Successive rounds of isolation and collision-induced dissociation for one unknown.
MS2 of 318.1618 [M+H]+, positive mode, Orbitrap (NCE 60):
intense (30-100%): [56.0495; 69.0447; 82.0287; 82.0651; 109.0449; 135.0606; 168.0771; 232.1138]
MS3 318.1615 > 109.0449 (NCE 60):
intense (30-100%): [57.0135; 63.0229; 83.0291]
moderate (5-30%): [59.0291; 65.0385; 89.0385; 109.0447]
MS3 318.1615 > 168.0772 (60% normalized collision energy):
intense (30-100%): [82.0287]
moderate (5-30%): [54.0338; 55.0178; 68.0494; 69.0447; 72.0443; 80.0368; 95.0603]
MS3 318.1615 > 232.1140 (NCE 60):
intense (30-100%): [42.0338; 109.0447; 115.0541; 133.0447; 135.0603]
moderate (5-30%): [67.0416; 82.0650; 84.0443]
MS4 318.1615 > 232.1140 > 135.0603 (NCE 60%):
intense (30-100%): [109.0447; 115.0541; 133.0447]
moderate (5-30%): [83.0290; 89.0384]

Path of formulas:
C17H21FN3O2+ -(C10H15N3O2)-> C7H6F+
C17H21FN3O2+ -(C10H11F)-> C7H10N3O2+
Question: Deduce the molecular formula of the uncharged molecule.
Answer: C17H20FN3O2
Question: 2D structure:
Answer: Cn1c(N2CCC(c3cccc(F)c3)CC2)cc(=O)n(C)c1=O
